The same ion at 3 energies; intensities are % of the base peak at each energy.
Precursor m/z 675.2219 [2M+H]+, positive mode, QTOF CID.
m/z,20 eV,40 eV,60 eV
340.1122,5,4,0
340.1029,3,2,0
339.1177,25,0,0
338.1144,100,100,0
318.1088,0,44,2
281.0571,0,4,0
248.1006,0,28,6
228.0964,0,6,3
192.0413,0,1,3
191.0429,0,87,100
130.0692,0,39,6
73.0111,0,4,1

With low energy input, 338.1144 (C13H19F3N3O2S+) is the prominent product ion; with high energy input, 191.0429 (C7H6F3N2O+) is.
1. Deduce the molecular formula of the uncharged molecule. C13H18F3N3O2S
2. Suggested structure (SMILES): CCn1cc(C(=O)N2CC(C)S(=O)C(C)C2)c(C(F)(F)F)n1
3. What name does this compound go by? 4-[1-ethyl-3-(trifluoromethyl)-1H-pyrazole-4-carbonyl]-2,6-dimethyl-1lambda4-thiomorpholin-1-one
